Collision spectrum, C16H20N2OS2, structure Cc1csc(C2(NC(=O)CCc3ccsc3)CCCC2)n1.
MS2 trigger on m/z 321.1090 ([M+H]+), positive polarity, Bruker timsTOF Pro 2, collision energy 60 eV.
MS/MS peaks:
67.055;16 [C5H7+] 73.011;18 97.011;15 [C5H5S+] 100.022;100 [C4H6NS+]
112.022;37 [C5H6NS+] 132.081;9 137.030;22 [C7H7NS+] 138.038;25 [C7H8NS+]
150.037;15 [C8H8NS+] 151.045;16 [C8H9NS+] 164.054;21 [C9H10NS+] 166.069;63 [C9H12NS+]
Ion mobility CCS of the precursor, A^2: 168.8
